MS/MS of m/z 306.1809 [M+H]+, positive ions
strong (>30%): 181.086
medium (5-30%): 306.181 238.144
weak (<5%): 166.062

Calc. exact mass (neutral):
305.1739
Anyone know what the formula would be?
C16H23N3O3
Parent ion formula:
C16H24N3O3+
Structure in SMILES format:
COc1ccc(CNCCCn2ccnc2)c(OC)c1OC
What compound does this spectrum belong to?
3-(1H-imidazol-1-yl)-N-(2,3,4-trimethoxybenzyl)-1-propanamine
Which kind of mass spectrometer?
Orbitrap ID-X
Energy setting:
NCE 20%
